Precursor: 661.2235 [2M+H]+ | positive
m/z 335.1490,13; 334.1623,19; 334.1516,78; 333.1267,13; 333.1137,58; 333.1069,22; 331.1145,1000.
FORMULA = C14H22N2O3S2
INSTRUMENT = Bruker timsTOF Pro 2
COLLISION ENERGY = 20 eV
CCS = 249.8
